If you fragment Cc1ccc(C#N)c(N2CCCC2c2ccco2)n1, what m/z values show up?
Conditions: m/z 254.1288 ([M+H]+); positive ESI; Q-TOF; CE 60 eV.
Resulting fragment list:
major (above 30% of base peak): m/z 77.039 [C6H5+] / 90.034 [C6H4N+] / 91.055 [C7H7+] / 117.045 [C7H5N2+]
moderate (5-30%): m/z 81.034 [C5H5O+] / 92.052 / 103.055 [C8H7+] / 119.061 [C7H7N2+] / 169.076 [C11H9N2+] / 170.075
minor (below 5%): m/z 65.039 [C5H5+] / 115.055
CCS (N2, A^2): 154.7
